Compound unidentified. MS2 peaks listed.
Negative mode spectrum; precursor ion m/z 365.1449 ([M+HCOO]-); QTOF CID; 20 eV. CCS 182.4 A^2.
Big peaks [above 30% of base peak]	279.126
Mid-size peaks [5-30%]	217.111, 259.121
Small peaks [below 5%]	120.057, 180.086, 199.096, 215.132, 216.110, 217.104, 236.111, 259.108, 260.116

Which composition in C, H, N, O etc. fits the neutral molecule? C13H19F3N4O2. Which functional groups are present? amide; alcohol; tertiary amine; piperidine; imidazole; trifluoromethyl. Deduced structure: n1ccn(CC(F)(F)F)c1CN1CCCC(O)(CC(N)=O)C1. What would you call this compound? 2-(3-hydroxy-1-{[1-(2,2,2-trifluoroethyl)-1H-imidazol-2-yl]methyl}piperidin-3-yl)acetamide.
